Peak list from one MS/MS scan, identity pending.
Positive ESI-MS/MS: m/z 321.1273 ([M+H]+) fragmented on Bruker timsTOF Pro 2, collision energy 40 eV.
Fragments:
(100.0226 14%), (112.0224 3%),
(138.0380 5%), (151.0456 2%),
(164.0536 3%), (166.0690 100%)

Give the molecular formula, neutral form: C16H20N2O3S. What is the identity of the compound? 5-(methoxymethyl)-N-[1-(4-methyl-1,3-thiazol-2-yl)cyclopentyl]furan-2-carboxamide. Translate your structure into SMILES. COCc1ccc(C(=O)NC2(c3nc(C)cs3)CCCC2)o1.
